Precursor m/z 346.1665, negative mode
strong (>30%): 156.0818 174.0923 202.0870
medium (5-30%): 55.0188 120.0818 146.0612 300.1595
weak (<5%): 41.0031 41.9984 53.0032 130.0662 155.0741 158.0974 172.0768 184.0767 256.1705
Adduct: [M+HCOO]-
Formula: C18H23NO3
Precursor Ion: C19H24NO5-
Smiles: Cc1ccc(C)c(NC(=O)C2CC(=O)OC23CCCCC3)c1
Instrument: Orbitrap ID-X, MSn scans merged into one pseudo-MS2
Collision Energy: merged NCE 15/20/40/60
